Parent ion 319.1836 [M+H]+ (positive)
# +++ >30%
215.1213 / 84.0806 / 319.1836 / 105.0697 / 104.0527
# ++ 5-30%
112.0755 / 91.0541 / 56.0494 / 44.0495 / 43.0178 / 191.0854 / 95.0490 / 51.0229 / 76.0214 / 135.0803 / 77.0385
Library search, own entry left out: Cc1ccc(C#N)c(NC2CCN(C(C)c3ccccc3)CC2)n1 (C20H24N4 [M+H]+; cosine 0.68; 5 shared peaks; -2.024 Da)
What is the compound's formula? C18H26N2OS
MS2 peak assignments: 215.1213 C10H19N2OS+; 112.0755 C6H10NO+; 105.0697 C8H9+; 104.0527 C4H10NS+; 91.0541 C7H7+; 84.0806 C5H10N+; 56.0494 C3H6N+; 44.0495 C2H6N+
Structure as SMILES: CC(c1ccccc1)N1CCCC(C(=O)N2CCSCC2)C1
MS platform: Orbitrap ID-X, MSn scans merged into one pseudo-MS2
Which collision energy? NCE 20/30/40/60 merged
